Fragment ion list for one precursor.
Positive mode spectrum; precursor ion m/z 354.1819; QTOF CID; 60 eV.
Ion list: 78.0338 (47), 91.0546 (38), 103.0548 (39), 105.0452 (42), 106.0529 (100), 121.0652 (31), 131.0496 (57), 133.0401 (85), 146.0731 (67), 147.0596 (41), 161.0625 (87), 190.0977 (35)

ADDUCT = [M+H]+
FORMULA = C20H23N3O3
SMILES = C1CN(c2ccc(C(=O)NC3CC3)cn2)Cc2cc(OC)c(OC)cc21
